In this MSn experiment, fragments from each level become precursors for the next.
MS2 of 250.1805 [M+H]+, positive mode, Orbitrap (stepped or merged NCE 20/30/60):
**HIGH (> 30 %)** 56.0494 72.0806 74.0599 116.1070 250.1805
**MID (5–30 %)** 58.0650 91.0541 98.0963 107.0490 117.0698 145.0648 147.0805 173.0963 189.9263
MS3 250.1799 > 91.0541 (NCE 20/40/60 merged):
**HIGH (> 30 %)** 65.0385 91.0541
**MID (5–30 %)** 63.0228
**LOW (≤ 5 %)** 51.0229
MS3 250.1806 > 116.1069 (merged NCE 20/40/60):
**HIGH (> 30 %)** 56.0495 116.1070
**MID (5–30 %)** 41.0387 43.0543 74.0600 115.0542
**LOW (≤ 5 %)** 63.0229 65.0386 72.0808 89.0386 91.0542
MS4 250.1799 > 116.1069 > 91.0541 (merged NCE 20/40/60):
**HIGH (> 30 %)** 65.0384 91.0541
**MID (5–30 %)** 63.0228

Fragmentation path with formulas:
C15H24NO2+ -(C8H17NO2)-> C7H7+
C15H24NO2+ -(C9H10O)-> C6H14NO+
1. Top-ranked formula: C15H23NO2
2. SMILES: C=CCc1ccccc1OCC(O)CNC(C)C
3. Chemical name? Alprenolol
